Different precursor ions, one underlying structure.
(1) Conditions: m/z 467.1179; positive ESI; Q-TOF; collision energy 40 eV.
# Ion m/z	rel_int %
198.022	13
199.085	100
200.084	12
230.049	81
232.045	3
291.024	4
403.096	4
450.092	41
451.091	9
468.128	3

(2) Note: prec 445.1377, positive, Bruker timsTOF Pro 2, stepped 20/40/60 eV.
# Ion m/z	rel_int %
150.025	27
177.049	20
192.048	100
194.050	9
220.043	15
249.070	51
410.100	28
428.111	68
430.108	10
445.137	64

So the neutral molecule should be 444.1287 from 467.1179 as [M+Na]+, 444.1304 from 445.1377 as [M+H]+.
1. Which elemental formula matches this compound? C21H24N4O3S2
2. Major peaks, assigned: from the [M+H]+ precursor, 428.111 C21H22N3O3S2+; 410.100 C21H20N3O2S2+; 249.070 C12H13N2O2S+; 192.048 C10H10NOS+; 150.025 C7H6N2S+
3. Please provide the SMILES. COCCn1c(SCC(=O)Nc2sc3c(c2C(N)=O)CCCC3)nc2ccccc21
